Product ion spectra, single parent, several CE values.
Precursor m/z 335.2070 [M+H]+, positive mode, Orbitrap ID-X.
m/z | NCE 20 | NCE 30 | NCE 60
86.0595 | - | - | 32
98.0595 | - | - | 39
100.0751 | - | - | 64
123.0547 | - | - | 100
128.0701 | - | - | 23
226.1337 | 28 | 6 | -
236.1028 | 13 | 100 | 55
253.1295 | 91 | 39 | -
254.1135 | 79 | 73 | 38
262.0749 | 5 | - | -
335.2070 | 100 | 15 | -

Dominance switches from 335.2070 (C17H27N4O3+) to 123.0547 (C6H7N2O+) across the collision energy range.
Based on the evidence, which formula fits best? C17H26N4O3
Deduced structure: Cc1cc(C(=O)N2CCOCC2)nn1CC(=O)NC1CCCCC1
